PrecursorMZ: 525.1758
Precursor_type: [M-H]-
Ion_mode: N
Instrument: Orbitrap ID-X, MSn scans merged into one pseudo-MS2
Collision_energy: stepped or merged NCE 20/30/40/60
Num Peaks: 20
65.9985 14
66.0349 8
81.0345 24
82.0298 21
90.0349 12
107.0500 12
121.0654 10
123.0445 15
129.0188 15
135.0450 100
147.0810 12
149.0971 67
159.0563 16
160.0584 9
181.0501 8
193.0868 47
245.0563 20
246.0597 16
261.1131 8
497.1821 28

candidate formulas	C28H30O10 (-1.6 ppm), C17H35FN2O13S (-2.5 ppm), C30H32F2O2S2 (+3.6 ppm); 236 CHNOPSFCl formulas within 5 ppm
formula	C28H30O10
np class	Terpenoids > Steroids > Ergostane steroids
smiles	CC12CC3OC(=O)C1COC14OC5(C2C1=O)C(O)(CCC1C4CC2OC24CC=CC(=O)C14C)C(=O)OC35C
name	Physalin F
